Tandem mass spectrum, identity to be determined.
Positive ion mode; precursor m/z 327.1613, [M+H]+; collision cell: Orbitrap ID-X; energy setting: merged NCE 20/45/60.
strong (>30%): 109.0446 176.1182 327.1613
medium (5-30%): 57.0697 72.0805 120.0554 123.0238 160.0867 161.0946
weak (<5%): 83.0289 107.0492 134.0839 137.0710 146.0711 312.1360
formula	C18H19FN4O
groups	amide, benzene ring, imidazole, aryl fluoride
smiles	c1ccc(CNC(=O)c2ccc3nc(C(C)(C)C)cn3n2)c(F)c1
